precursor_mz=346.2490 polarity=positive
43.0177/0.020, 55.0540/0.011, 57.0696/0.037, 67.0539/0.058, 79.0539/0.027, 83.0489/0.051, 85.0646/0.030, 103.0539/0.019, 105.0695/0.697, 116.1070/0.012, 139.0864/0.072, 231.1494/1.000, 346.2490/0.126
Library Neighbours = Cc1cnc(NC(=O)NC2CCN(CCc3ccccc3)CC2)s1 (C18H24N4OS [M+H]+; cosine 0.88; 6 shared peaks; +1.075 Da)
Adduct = [M+H]+
Neutral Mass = 345.2416
Formula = C20H31N3O2
Fragments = 231.1494 C14H19N2O+; 139.0864 C7H11N2O+; 105.0695 C8H9+; 83.0489 C5H7O+; 67.0539 C5H7+
Rdbe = 7
Smiles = CN(C(=O)NCC1CCN(CCc2ccccc2)C1)C1CCOCC1
Instrument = Orbitrap ID-X
Collision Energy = merged NCE 20/30/60
